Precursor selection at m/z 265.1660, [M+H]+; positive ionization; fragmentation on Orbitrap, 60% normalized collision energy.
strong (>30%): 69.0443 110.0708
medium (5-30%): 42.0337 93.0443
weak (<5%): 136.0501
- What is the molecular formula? C13H20N4O2
- Substructure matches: urea, pyrimidine
- Enter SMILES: Cc1nccc(NC(=O)NC(C)C2CCOCC2)n1
- Name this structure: 3-(2-methylpyrimidin-4-yl)-1-[1-(oxan-4-yl)ethyl]urea
